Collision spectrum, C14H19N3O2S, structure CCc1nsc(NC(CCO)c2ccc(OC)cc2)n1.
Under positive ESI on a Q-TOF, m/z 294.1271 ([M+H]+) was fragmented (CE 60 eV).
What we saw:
strong (>30%): 77.039 91.054 121.065
medium (5-30%): 78.047 103.055 105.071 120.057 135.081
